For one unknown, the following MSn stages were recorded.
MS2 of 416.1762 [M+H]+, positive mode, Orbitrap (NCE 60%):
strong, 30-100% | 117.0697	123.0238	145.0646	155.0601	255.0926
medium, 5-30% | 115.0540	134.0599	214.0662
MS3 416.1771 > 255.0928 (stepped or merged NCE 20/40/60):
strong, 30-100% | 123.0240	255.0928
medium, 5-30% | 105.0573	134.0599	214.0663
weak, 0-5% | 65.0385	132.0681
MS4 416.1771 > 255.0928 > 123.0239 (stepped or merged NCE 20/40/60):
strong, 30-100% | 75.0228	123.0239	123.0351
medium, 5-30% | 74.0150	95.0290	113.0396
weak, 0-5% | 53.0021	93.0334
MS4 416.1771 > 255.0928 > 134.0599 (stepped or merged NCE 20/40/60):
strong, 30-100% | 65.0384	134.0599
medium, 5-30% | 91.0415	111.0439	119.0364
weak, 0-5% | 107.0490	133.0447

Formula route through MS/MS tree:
C25H23FN3O2+ -(C10H11NO)-> C15H12FN2O+ -(C8H8N2)-> C7H4FO+
FORMULA: C25H22FN3O2
SMILES: CC(=NNC(=O)C1CC1c1ccccc1)c1cccc(NC(=O)c2ccccc2F)c1
NAME: 2-fluoro-N-(3-{N-[(2-phenylcyclopropyl)carbonyl]ethanehydrazonoyl}phenyl)benzamide
